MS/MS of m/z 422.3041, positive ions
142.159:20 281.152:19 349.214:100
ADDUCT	[M+H]+
NEUTRAL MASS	421.2954
FORMULA	C24H35N7
PRECURSOR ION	C24H36N7+
FRAGMENTS	349.214 C20H25N6+; 281.152 C15H17N6+; 142.159 C9H20N+
RDBE	11
SMILES	CCN(CC)CCCC(C)Nc1nc(C)cc(Nc2ccc3nc(C)cc(N)c3c2)n1
INSTRUMENT	Orbitrap ID-X
COLLISION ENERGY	NCE 45%
